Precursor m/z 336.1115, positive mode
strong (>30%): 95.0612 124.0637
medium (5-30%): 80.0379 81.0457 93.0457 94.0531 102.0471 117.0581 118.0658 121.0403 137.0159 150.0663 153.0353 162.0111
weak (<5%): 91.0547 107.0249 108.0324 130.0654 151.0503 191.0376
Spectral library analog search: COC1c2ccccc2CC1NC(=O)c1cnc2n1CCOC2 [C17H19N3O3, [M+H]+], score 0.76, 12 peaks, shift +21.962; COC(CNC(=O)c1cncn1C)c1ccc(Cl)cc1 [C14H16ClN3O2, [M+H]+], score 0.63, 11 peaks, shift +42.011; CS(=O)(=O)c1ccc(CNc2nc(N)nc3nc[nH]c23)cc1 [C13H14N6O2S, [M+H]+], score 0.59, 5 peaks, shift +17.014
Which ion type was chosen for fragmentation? [M+H]+
Exact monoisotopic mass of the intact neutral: 335.1037
Formulas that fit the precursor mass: C9H18ClN9OS (-0.4 ppm), C16H18ClN3O3 (+1.7 ppm), C8H22ClN5O5S (+3.6 ppm), C14H14FN5O4 (+3.7 ppm), C14H22FNO3S2 (+5.1 ppm); 73 CHNOPSFCl formulas within 10 ppm
Which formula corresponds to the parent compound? C16H18ClN3O3
Translate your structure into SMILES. COC(CNC(=O)c1cnc2n1CCOC2)c1ccccc1Cl
Instrument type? Bruker timsTOF Pro 2
Which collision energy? 60 eV
CCS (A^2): 180.1
